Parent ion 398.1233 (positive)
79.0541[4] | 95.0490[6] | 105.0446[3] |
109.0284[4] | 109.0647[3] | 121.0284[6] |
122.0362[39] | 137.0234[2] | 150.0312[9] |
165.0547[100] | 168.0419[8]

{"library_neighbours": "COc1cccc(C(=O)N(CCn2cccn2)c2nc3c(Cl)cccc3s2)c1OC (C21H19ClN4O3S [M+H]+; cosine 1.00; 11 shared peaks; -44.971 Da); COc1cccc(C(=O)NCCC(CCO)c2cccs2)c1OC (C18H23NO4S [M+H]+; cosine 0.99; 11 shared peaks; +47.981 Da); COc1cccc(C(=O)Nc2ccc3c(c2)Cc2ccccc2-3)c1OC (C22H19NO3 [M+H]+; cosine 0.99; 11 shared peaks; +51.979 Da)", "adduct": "[M+H]+", "neutral_mass": "397.1162", "candidate_formulas": "C10H23F3N5O4PS (-0.1 ppm), C21H19NO7 (-0.3 ppm), C9H17ClF5N9O (-1.1 ppm), C15H20N5O6P (+2.3 ppm), C21H23Cl2F2N (-3.9 ppm); 77 CHNOPSFCl formulas within 5 ppm", "formula": "C21H19NO7", "rdbe": "13", "smiles": "COc1cccc(C(=O)OCc2cc(-c3ccc4c(c3)OCCO4)on2)c1OC", "instrument": "Orbitrap ID-X", "collision_energy": "NCE 60%"}
